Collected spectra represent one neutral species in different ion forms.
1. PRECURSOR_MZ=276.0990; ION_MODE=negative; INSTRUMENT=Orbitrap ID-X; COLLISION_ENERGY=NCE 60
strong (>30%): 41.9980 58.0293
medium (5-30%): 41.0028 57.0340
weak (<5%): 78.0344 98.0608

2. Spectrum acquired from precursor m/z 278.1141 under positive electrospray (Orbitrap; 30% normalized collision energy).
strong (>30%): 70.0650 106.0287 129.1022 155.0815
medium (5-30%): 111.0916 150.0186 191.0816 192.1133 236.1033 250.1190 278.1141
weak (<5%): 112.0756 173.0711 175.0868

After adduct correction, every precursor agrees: 277.1063 from 276.0990 as [M-H]-; 277.1068 from 278.1141 as [M+H]+.
- Which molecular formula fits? C13H15N3O4
- Main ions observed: from the [M+H]+ precursor, 155.0815 C7H11N2O2+, 129.1022 C6H13N2O+, 111.0916 C6H11N2+, 106.0287 C6H4NO+, 70.0650 C4H8N+
- Best-matching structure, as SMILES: CC(=O)NC1CCN(C(=O)c2ccc(C(=O)O)nc2)C1
